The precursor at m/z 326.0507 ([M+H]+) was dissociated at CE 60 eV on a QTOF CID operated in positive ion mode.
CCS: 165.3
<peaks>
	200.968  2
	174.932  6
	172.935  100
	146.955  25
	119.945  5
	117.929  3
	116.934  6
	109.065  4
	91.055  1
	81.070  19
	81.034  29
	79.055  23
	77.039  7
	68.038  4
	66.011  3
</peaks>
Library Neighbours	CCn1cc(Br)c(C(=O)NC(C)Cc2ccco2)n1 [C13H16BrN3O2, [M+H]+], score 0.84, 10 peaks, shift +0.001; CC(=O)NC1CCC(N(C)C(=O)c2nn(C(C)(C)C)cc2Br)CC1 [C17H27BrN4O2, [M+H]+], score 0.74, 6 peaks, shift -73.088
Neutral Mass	325.0426
Formula	C13H16BrN3O2
Rdbe	7
Smiles	CCn1ncc(Br)c1C(=O)NC(C)Cc1ccco1
